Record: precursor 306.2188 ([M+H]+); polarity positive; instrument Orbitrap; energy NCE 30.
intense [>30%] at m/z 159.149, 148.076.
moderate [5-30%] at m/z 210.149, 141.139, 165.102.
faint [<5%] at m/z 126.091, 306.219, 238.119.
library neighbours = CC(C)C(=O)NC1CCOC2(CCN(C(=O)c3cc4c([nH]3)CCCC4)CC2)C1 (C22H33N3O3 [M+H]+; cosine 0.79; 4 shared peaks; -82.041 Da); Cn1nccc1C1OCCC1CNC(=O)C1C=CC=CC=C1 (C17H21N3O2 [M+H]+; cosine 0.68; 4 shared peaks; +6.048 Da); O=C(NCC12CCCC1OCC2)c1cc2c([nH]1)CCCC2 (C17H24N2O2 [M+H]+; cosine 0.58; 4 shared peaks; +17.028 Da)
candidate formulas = C15H32NO3P (-1.5 ppm), C16H32ClNO2 (-2.1 ppm), C17H27N3O2 (+3.9 ppm); 5 CHNOPSFCl formulas within 5 ppm
formula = C17H27N3O2
fragments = 165.102 C9H13N2O+; 159.149 C8H19N2O+; 148.076 C9H10NO+; 141.139 C8H17N2+
smiles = CC(C)(O)CN1CCN(C(=O)c2cc3c([nH]2)CCCC3)CC1
